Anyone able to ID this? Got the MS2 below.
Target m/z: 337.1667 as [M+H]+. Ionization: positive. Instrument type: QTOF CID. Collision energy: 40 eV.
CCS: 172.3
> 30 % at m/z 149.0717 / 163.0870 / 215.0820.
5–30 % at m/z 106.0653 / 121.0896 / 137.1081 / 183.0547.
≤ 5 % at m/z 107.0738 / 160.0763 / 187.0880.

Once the [M+H]+ adduct is accounted for, M = 337.1667 - 1.0073 = 336.1594 Da.
Got 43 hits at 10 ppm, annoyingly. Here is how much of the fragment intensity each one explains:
C12H20N10S +0.3 ppm, 100%
C19H20N4O2 +2.4 ppm, 100%
C14H18F2N8 -8.4 ppm, 100%
Fragment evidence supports C19H20N4O2 and C12H20N10S equally; accepted formula C19H20N4O2 at +2.4 ppm with RDBE 12.
My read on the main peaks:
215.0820 C12H11N2O2+, loss of C7H10N2
183.0547 C11H7N2O+, loss of C8H14N2O
163.0870 C9H11N2O+, loss of C10H10N2O
160.0763 C10H10NO+, loss of C9H11N3O
149.0717 C8H9N2O+, loss of C11H12N2O
107.0738 C7H9N+, loss of C12H12N3O2
106.0653 C7H8N+, loss of C12H13N3O2
Fragment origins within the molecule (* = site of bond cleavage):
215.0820 *C(=O)NCc1cc(OC)nc2ccccc12
183.0547 *C(=O)NCc1cc(*)nc2ccccc12
160.0763 *c1cc(OC)nc2ccccc12
149.0717 *C(=O)NCc1ccc(C)nc1
Assigned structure COc1cc(CNC(=O)NCc2ccc(C)nc2)c2ccccc2n1; molecular formula C19H20N4O2.
